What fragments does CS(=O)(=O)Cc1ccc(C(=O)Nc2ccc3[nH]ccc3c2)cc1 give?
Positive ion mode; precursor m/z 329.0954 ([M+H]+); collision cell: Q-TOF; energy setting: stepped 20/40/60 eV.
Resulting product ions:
m/z: 44.0279 | ab: 3
m/z: 81.0692 | ab: 21
m/z: 91.0560 | ab: 27
m/z: 118.0407 | ab: 14 | label: C8H6O+
m/z: 118.0475 | ab: 21
m/z: 132.0683 | ab: 49 | label: C8H8N2+
m/z: 222.1172 | ab: 19
m/z: 249.1033 | ab: 45 | label: C16H13N2O+
m/z: 250.1094 | ab: 28 | label: C16H14N2O+
m/z: 251.1174 | ab: 19 | label: C16H15N2O+
m/z: 329.0967 | ab: 100 | label: C17H17N2O3S+
CCS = 245.1
